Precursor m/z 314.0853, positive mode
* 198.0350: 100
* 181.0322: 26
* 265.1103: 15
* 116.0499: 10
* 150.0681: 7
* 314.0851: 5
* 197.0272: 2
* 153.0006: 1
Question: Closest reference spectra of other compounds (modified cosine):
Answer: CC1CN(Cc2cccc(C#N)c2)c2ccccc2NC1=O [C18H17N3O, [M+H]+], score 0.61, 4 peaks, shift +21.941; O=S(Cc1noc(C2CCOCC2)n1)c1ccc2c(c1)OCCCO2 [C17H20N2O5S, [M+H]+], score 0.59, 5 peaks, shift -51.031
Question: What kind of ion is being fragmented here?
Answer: [M+H]+
Question: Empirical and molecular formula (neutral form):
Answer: C17H15NO3S
Question: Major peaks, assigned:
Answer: 181.0322 C9H9O2S+, 150.0681 C9H10O2+, 116.0499 C8H6N+
Question: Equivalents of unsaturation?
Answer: 11
Question: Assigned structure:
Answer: N#Cc1ccc(CS(=O)c2ccc3c(c2)OCCCO3)cc1
Question: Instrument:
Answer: Bruker timsTOF Pro 2
Question: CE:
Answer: 20 eV
Question: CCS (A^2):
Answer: 176.3
